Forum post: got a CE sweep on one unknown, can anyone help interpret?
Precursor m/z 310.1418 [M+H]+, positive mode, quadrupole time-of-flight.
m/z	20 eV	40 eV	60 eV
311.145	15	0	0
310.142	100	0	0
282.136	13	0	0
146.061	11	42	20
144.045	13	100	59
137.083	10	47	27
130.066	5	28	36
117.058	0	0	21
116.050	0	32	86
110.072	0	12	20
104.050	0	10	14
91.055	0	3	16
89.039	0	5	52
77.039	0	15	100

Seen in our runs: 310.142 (C15H16N7O+) tops the low-energy scan, 77.039 (C6H5+) tops the high-energy scan.
Q: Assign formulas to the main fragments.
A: 137.083 C6H9N4+; 110.072 C5H8N3+; 77.039 C6H5+
Q: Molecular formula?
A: C15H15N7O
Q: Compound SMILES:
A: c1(C(=O)N2CCn3c(C)nnc3C2)cn(-c2ccccc2)nn1
